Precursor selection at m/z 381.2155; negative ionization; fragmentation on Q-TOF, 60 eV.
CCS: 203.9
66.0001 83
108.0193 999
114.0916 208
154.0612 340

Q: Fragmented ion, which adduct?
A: [M+HCOO]-
Q: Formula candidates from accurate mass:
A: C10H28N10OS (+1.4 ppm), C17H28N4O3 (+3.4 ppm), C10H25FN10O2 (+8.0 ppm), C17H31ClF2N2 (+8.7 ppm); 18 CHNOPSFCl formulas within 10 ppm
Q: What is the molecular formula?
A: C17H28N4O3
Q: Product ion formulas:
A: 154.0612 C6H8N3O2-; 114.0916 C6H12NO-; 108.0193 C4H2N3O-
Q: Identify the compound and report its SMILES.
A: CCOC(=O)c1cnn(C2CCN(C(=O)CCC(C)C)CC2)c1N
